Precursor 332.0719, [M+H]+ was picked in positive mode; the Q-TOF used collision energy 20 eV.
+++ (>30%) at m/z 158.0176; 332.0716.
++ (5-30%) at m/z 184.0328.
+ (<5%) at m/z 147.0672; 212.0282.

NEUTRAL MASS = 331.0636
CANDIDATE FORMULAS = C15H11ClFN5O (+3.0 ppm), C14H11FN5O2P (+3.6 ppm), C10H18ClNO9 (-7.2 ppm); 80 CHNOPSFCl formulas within 10 ppm
FORMULA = C15H11ClFN5O
FRAGMENTS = 212.0282 C10H8ClFNO+, 184.0328 C9H8ClFN+, 158.0176 C7H6ClFN+
GROUPS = lactam; nitrile; benzene ring; aryl fluoride; aryl chloride
SMILES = N#Cc1cnc(NC2CCN(c3ccc(F)c(Cl)c3)C2=O)cn1
